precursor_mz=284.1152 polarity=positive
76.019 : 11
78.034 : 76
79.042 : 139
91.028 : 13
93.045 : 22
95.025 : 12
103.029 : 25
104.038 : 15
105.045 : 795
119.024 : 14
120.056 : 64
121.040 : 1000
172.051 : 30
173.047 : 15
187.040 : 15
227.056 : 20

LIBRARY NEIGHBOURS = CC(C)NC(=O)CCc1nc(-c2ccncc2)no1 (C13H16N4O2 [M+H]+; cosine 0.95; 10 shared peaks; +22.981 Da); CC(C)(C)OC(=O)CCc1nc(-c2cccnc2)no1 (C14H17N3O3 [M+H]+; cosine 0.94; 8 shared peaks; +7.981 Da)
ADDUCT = [M+H]+
FORMULA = C14H13N5O2
SMILES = CCCn1nc(-c2nc(-c3cccnc3)no2)ccc1=O
INSTRUMENT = Bruker timsTOF Pro 2
COLLISION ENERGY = 60 eV
CCS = 176.2
